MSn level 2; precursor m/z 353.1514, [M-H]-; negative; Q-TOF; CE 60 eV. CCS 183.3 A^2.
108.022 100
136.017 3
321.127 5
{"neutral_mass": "354.1580", "candidate_formulas": "C13H19F5N6 (-1.3 ppm), C20H22N2O4 (+2.0 ppm), C19H27ClO4 (-3.1 ppm), C10H21ClF2N10 (-5.8 ppm), C10H24Cl2N10 (+6.9 ppm); 63 CHNOPSFCl formulas within 10 ppm", "formula": "C20H22N2O4", "fragments": "321.127 C19H17N2O3-, 108.022 C6H4O2-", "smiles": "COc1cccc(C(=O)NCc2cccc(CN3CCCC3=O)c2)c1O"}
